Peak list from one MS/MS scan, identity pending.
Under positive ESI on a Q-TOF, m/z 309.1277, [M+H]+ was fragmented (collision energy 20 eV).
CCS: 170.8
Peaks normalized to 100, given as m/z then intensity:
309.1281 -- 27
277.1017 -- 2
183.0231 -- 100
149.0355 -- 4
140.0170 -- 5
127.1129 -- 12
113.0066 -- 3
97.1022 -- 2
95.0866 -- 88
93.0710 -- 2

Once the [M+H]+ adduct is accounted for, M = 309.1277 - 1.0073 = 308.1204 Da.
Elemental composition C15H20N2O3S (+3.1 ppm, RDBE 7), picked from 42 formulas within 10 ppm.
My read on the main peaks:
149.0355 C7H5N2O2+, loss of C8H16OS
127.1129 C8H15O+, loss of C7H6N2O2S
95.0866 C7H11+, loss of C8H10N2O3S
Substructures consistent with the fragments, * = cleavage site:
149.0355 *c1nnc(-c2ccoc2C)o1
127.1129 *CC1(COC)CCCC1
95.0866 *CC1(C*)CCCC1
Structure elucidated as COCC1(CSc2nnc(-c3ccoc3C)o2)CCCC1; its formula is C15H20N2O3S.
